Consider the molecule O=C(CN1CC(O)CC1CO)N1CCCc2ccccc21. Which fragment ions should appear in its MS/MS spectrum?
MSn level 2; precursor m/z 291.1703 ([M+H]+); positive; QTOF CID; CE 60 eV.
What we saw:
68.0503:4[C4H6N+] 77.0393:4[C6H5+] 80.0500:4[C5H6N+] 82.0658:12[C5H8N+] 83.0498:16[C5H7O+] 84.0817:10[C5H10N+] 94.0661:5[C6H8N+] 100.0758:4[C5H10NO+] 106.0657:8[C7H8N+] 112.0761:4[C6H10NO+] 118.0655:7[C8H8N+] 130.0869:100[C6H12NO2+]
